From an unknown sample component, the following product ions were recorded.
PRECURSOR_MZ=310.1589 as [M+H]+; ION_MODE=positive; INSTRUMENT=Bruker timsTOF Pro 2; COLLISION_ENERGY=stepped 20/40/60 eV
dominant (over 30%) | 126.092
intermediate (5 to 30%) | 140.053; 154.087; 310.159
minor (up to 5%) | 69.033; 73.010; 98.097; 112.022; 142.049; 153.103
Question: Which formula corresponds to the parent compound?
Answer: C15H23N3O2S
Question: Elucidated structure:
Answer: CCC(NC(=O)C(CC)N1CCCC1=O)c1ncc(C)s1
